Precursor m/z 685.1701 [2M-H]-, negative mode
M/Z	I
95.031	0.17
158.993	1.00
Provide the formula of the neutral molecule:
C15H18FNO5S
Tentative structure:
CC(CC(=O)N1CCCC1C(=O)O)S(=O)(=O)c1ccc(F)cc1
MS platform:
Bruker timsTOF Pro 2
CE:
60 eV
CCS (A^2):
236.8
